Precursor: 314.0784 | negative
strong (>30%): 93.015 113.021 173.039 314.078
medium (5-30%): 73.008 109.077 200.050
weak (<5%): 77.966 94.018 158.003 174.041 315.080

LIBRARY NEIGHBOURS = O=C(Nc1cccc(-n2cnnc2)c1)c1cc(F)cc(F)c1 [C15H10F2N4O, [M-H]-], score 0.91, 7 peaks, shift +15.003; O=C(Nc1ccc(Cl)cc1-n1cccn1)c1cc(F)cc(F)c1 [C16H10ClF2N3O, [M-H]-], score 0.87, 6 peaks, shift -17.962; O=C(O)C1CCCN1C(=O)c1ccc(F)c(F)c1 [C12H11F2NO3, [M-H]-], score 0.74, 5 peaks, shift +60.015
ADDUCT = [M-H]-
CANDIDATE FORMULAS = C13H15F2N3O2S (+1.2 ppm), C14H18ClNO5 (-5.3 ppm), C13H18FN3OS2 (-5.9 ppm), C14H14N5O2P (-9.0 ppm); 52 CHNOPSFCl formulas within 10 ppm
FORMULA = C13H15F2N3O2S
PRECURSOR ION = C13H14F2N3O2S-
FRAGMENTS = 200.050 C7H10N3O2S-; 173.039 C6H9N2O2S-; 113.021 C6H3F2-; 109.077 C6H9N2-; 93.015 C6H2F-
SMILES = CC(C)n1cnc(S(=O)(=O)NCc2cc(F)ccc2F)c1
INSTRUMENT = Bruker timsTOF Pro 2
COLLISION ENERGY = stepped 20/40/60 eV
CCS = 173.5
